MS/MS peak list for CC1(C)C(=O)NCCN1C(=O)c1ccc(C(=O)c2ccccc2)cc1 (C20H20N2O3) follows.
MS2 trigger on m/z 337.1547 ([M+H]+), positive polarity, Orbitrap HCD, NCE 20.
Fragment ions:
intense (over 30%) | 209.0598 [C14H9O2+],252.1018 [C16H14NO2+],309.1598 [C19H21N2O2+]
moderate (5 to 30%) | 58.0651 [C3H8N+],105.0335 [C7H5O+],337.1547 [C20H21N2O3+]
faint (up to 5%) | 44.0495 [C2H6N+],111.0916 [C6H11N2+],266.1174 [C17H16NO2+]
